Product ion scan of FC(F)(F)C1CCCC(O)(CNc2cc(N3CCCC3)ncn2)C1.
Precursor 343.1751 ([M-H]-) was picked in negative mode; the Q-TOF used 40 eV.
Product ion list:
Dominant (over 30%):
145.0457	163.1013	305.1602 [C13H20F3N4O-]
Intermediate (5 to 30%):
145.0493	163.0978 [C8H11N4-]	187.0854
